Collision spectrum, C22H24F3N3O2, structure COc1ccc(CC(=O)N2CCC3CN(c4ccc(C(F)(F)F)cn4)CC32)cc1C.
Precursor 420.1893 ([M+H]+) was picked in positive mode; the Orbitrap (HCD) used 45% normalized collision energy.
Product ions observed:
strong (>30%): 96.0804 [C6H10N+] 135.0800 [C9H11O+] 258.1211 [C12H15F3N3+]
medium (5-30%): 241.0945 [C12H12F3N2+]
weak (<5%): 149.0231 229.0943 [C11H12F3N2+]
